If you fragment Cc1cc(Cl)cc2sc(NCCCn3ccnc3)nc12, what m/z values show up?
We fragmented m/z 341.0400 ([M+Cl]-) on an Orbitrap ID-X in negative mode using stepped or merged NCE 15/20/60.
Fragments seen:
Intermediate [5-30%]: m/z 196.993, 195.986, 92.050
Dominant [>30%]: m/z 305.063, 67.030
